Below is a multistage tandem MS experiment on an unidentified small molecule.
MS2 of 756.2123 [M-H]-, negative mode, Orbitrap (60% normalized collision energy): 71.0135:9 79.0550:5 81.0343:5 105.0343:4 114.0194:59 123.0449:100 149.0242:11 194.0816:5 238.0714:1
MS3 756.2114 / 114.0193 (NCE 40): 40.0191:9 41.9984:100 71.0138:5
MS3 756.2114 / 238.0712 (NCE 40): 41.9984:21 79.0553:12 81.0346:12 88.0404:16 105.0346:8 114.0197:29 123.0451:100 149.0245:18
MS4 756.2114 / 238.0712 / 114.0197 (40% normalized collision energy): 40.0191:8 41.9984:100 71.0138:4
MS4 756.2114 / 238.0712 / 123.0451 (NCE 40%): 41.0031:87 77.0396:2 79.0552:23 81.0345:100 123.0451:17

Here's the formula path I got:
C36H38NO17-, minus C32H34O14 gives C4H4NO3-
C36H38NO17-, minus C25H26O12 gives C11H12NO5-, minus C7H8O2 gives C4H4NO3-
C36H38NO17-, minus C25H26O12 gives C11H12NO5-, minus C4H5NO3 gives C7H7O2-
Q: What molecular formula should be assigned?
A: C36H39NO17
Q: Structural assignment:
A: C(=O)(NC(C)C(=O)O)c1c(C)cc(OC(=O)c2c(C)cc(OC(=O)c3c(C)cc(OC)cc3O)cc2OC2OC(CO)C(O)C(O)C2OC(C)=O)cc1O
Q: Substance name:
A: Amidepsine I
